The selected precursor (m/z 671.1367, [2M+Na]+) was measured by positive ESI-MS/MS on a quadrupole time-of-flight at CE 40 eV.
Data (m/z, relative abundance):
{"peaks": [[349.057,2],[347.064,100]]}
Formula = C15H14F2N2O2S
